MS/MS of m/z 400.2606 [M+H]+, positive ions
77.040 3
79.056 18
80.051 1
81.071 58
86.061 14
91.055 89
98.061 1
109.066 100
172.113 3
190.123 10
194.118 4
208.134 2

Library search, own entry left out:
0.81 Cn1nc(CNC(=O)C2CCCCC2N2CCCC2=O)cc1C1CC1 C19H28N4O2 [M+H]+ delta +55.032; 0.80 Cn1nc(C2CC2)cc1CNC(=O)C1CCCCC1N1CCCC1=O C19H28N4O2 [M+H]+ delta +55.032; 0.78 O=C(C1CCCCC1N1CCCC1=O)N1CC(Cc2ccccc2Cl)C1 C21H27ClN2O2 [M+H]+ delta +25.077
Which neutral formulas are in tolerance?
C23H33N3O3 (+2.8 ppm), C21H35F2N3S (+3.4 ppm), C18H34ClN7O (+5.0 ppm), C18H39F2N3S2 (-5.1 ppm), C16H30FN9O2 (+6.7 ppm); 44 CHNOPSFCl formulas within 10 ppm
What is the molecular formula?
C23H33N3O3
Anyone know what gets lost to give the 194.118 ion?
C12H18N2O
Structural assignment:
O=C(NCC1CC(O)CN1Cc1ccccc1)C1CCCCC1N1CCCC1=O
Which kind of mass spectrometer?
Bruker timsTOF Pro 2
Which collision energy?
60 eV
CCS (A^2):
191.2
